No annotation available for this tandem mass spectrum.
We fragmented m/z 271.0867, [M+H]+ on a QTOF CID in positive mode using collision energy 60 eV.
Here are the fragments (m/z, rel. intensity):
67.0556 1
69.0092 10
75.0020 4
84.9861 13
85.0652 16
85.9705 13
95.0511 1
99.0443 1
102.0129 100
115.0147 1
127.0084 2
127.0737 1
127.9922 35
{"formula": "C10H14N4O3S", "smiles": "COC(=O)CC1(NC(=O)Nc2nncs2)CCC1"}
